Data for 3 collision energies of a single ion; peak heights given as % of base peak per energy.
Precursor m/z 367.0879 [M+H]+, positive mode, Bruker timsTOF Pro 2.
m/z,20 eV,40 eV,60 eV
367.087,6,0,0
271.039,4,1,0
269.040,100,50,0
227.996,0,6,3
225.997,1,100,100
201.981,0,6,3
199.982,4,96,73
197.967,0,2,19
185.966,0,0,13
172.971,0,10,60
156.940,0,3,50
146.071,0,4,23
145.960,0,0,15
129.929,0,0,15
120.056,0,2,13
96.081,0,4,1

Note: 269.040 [C10H14BrN4+] is the top peak at low CE, replaced by 225.997 [C8H9BrN3+] once the energy is high.
fragments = 269.040 C10H14BrN4+; 225.997 C8H9BrN3+; 199.982 C6H7BrN3+; 197.967 C6H5BrN3+; 185.966 C5H5BrN3+; 156.940 C4H2BrN2+; 146.071 C8H8N3+; 120.056 C6H6N3+
formula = C14H19BrN6O
smiles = CCc1noc(C(C)N2CCN(c3ncncc3Br)CC2)n1
